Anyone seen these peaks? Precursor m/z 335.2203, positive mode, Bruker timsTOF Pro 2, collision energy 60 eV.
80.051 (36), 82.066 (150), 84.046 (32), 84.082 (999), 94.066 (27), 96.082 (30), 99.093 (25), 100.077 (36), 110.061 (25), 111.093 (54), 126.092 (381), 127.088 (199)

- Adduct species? [M+H]+
- Neutral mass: 334.2117
- Neutral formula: C16H26N6O2
- Elucidated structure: CC(=O)NC1CCCN(C(=O)Cn2nnnc2C2CCCCC2)C1
